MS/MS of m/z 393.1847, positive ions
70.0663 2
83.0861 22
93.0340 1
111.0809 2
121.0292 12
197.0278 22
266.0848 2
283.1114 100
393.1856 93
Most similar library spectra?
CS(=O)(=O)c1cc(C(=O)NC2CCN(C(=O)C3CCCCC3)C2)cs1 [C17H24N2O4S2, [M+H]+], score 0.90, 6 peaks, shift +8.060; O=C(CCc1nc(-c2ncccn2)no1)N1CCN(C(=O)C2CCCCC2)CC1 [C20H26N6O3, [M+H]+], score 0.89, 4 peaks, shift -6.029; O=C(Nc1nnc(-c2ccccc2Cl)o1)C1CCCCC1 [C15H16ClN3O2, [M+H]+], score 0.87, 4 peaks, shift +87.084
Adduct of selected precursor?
[M+H]+
Neutral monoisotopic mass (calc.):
392.1770
Neutral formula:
C20H28N2O4S
What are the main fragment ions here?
283.1114 C13H19N2O3S+, 197.0278 C9H9O3S+, 83.0861 C6H11+
Annotated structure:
CCS(=O)(=O)c1ccc(C(=O)NC2CCN(C(=O)C3CCCCC3)C2)cc1
Instrument:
Bruker timsTOF Pro 2
Which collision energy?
20/40/60 eV combined
Collision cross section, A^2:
206.0
